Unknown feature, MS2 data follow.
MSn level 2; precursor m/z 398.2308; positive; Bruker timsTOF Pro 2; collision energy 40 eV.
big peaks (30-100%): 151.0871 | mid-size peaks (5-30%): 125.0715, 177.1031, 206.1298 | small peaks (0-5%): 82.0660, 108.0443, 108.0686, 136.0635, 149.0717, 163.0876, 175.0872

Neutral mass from [M+H]+: 398.2308 - 1.0073 = 397.2235 Da.
Candidates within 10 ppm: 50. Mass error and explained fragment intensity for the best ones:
C15H30F3N7S -0.1 ppm, 100%
C20H27N7O2 +2.3 ppm, 100%
C19H31N3O6 +5.6 ppm, 100%
Spectrum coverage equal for C20H27N7O2 and C19H31N3O6. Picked C20H27N7O2, +2.3 ppm, RDBE 11.
Product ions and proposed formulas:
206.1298 C11H16N3O+, loss of C9H12N4O
177.1031 C10H13N2O+, loss of C10H15N5O
151.0871 C8H11N2O+, loss of C12H17N5O
149.0717 C8H9N2O+, loss of C12H19N5O
125.0715 C6H9N2O+, loss of C14H19N5O
The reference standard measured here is 2-[4-(4-methoxypyridin-2-yl)piperazin-1-yl]-1-[4-(pyrazin-2-yl)piperazin-1-yl]ethan-1-one, C20H27N7O2, COc1ccnc(N2CCN(CC(=O)N3CCN(c4cnccn4)CC3)CC2)c1.
